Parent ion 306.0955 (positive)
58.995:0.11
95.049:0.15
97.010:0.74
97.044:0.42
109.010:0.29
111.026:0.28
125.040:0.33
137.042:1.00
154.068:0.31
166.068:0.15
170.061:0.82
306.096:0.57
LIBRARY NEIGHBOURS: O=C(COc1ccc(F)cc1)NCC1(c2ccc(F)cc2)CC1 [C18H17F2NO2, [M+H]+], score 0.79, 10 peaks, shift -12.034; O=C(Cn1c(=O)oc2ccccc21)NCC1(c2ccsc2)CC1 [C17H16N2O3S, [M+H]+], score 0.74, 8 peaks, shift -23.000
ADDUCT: [M+H]+
FORMULA: C16H16FNO2S
FRAGMENTS: 170.061 C8H9FNO2+; 154.068 C8H12NS+; 137.042 C8H9S+; 125.040 C7H6FO+; 111.026 C6H7S+; 109.010 C6H5S+; 97.044 C6H6F+; 97.010 C5H5S+
SMILES: O=C(COc1ccccc1F)NCC1(c2cccs2)CC1
INSTRUMENT: Orbitrap ID-X
COLLISION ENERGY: merged NCE 15/20/30/60
